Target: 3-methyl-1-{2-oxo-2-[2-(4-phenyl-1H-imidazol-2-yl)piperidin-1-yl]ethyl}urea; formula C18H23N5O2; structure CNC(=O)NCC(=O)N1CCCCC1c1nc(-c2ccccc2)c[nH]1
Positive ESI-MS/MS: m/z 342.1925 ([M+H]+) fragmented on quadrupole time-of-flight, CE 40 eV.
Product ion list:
strong (>30%): 145.0765 211.1238 238.1346 311.1519 159.0925 228.1506
medium (5-30%): 285.1722 84.0815 184.1005 118.0659 183.0922
